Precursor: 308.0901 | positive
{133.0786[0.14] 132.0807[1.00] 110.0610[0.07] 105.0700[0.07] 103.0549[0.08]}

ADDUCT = [M+Na]+
CANDIDATE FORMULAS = C10H21Cl2N3O2 (-0.7 ppm), C16H15NO4 (+2.7 ppm), C10H17F2NO6 (-5.3 ppm), C6H14ClF2N9 (-7.0 ppm), C16H16ClN3 (-8.4 ppm); 31 CHNOPSFCl formulas within 10 ppm
FORMULA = C16H15NO4
RDBE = 10
SMILES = Cc1cc(C(=O)N2CCc3ccccc3C2C(=O)O)co1
NAME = 2-(5-methylfuran-3-carbonyl)-1,2,3,4-tetrahydroisoquinoline-1-carboxylic acid
INSTRUMENT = Bruker timsTOF Pro 2
COLLISION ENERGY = 40 eV
CCS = 177.1
